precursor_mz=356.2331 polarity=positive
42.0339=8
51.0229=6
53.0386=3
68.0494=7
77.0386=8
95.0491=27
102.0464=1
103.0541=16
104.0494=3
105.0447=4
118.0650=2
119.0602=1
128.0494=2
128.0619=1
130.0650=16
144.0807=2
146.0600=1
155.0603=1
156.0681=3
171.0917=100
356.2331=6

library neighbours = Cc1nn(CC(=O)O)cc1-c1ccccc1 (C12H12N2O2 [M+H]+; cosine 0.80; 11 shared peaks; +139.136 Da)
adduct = [M+H]+
neutral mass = 355.2260
formula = C21H29N3O2
precursor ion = C21H30N3O2+
diagnostic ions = 77.0386 = phenyl
smiles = Cc1nn(-c2ccccc2)cc1CNCC1CCC2(CCOCC2)C1O
name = 2-({[(3-methyl-1-phenyl-1H-pyrazol-4-yl)methyl]amino}methyl)-8-oxaspiro[4.5]decan-1-ol
instrument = Orbitrap ID-X, MSn scans merged into one pseudo-MS2
collision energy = merged NCE 15/20/30/40/60
